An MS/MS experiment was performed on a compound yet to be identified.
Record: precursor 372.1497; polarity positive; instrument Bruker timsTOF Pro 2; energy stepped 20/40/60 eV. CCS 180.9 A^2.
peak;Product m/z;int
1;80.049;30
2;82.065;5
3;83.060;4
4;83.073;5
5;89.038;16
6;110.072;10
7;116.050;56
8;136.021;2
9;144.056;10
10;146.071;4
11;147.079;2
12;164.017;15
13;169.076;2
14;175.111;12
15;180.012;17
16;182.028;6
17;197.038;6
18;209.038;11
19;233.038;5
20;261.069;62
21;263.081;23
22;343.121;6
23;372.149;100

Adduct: [M+H]+
Formula: C18H21N5O2S
Smiles: c1cc(C)c(C#N)c(S(=O)(=O)N2CCC(n3ncc4c3CNC4)CC2)c1
